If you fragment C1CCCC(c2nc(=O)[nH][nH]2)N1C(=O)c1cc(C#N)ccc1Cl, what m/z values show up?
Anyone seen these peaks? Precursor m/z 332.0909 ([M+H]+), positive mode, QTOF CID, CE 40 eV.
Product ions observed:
163.990:100[C8H3ClNO+] 152.082:10[C7H10N3O+] 135.995:9[C7H3ClN+] 84.081:6[C5H10N+] 98.035:3[C3H4N3O+] 124.051:3 100.018:2[C7H2N+]
